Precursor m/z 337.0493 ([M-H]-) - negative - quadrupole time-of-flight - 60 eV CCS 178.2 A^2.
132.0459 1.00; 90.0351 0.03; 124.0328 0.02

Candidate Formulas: C14H14N2O6S (-2.0 ppm), C22H10O4 (-3.9 ppm), C11H13ClF2N4O4 (-8.2 ppm); 121 CHNOPSFCl formulas within 10 ppm
Formula: C14H14N2O6S
Precursor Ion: C14H13N2O6S-
Fragments: 132.0459 C8H6NO-; 90.0351 C6H4N-
Groups: carboxylic acid; amide; sulfone; pyridine; furan
Smiles: Cc1ccc2oc(C(=O)N3CCS(=O)(=O)CC3C(=O)O)cc2n1
